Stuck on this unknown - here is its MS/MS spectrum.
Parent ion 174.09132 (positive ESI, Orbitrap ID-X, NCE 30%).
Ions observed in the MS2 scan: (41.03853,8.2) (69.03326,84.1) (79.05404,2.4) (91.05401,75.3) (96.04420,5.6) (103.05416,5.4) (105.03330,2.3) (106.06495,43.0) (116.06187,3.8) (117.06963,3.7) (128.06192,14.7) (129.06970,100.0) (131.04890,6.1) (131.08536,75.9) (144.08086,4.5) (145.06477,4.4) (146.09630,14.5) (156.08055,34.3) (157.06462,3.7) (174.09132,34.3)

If [M+H-H2O]+ is correct, the neutral compound is 174.09132 + 17.0033 = 191.0946 Da.
Tolerance 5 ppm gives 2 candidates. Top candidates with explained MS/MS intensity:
C11H13NO2 -0.1 ppm, 100%
Formula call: C11H13NO2 | -0.1 ppm | RDBE 6
Major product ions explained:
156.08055 C11H10N+, loss of water (H2O)
131.08536 C10H11+, loss of CHNO
129.06970 C10H9+, loss of CH3NO
128.06192 C10H8+, loss of CH4NO
106.06495 C7H8N+, loss of C4H4O
91.05401 C7H7+, loss of C4H5NO; benzyl/tropylium
69.03326 C4H5O+, loss of C7H7N
Parts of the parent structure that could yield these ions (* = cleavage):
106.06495 *NC(*)c1ccccc1
91.05401 *C(*)c1ccccc1
Compound: O=C(O)C1CCNC1c1ccccc1; Formula: C11H13NO2
